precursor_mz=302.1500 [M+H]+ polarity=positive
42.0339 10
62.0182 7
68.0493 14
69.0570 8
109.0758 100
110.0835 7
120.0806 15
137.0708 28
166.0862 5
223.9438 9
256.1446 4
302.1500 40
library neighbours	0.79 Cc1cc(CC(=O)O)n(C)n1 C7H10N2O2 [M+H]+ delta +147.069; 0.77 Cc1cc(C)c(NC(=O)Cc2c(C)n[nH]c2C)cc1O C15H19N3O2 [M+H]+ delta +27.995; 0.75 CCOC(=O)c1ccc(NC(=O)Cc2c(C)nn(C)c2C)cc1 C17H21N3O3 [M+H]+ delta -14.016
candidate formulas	C16H19N3O3 (+0.3 ppm), C8H21ClFN7O2 (-0.7 ppm), C8H23N5O5S (+2.4 ppm); 14 CHNOPSFCl formulas within 5 ppm
formula	C16H19N3O3
smiles	O=C(Cc1c(C)n[nH]c1C)NC(Cc1ccccc1)C(=O)O
instrument	Orbitrap ID-X, MSn scans merged into one pseudo-MS2
collision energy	stepped or merged NCE 20/30/40/60
